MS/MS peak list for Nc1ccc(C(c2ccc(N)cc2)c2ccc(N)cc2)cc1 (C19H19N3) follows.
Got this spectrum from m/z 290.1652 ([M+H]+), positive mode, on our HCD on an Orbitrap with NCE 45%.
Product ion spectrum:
strong (>30%): 197.1074 [C13H13N2+]
medium (5-30%): 180.0809 [C13H10N+] 181.0888 [C13H11N+] 290.1655 [C19H20N3+]
weak (<5%): 196.0994 [C13H12N2+]
